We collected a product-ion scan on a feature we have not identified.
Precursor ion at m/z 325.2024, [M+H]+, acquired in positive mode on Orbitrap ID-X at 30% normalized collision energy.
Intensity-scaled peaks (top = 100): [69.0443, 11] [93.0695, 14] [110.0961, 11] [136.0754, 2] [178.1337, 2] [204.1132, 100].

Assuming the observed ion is [M+H]+, M is 325.2024 - 1.0073 = 324.1951 Da.
For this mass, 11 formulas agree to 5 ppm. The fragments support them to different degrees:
C19H24N4O +0.3 ppm, 100%
C11H26ClFN8 -0.5 ppm, 87%
C9H22F2N10O +1.6 ppm, 99%
C16H25FN4O2 -3.2 ppm, 100%
C17H29N2O2P -4.8 ppm, 27%
Equal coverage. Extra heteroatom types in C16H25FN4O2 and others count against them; C19H24N4O stands (+0.3 ppm, RDBE 10).
Annotated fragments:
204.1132 C11H14N3O+, loss of C8H11N
110.0961 C7H12N+, loss of C12H13N3O
93.0695 C7H9+, loss of C12H16N4O
69.0443 C3H5N2+, loss of C16H20N2O
Annotated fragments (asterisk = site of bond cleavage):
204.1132 *C(=O)N1C2CCC1CC(n1cccn1)C2
110.0961 *C1CC2CCC(C1)N2*
69.0443 *n1cccn1
Answer: C19H24N4O, c1c(NC(=O)N2C3CCC2CC(n2cccn2)C3)ccc(C)c1C
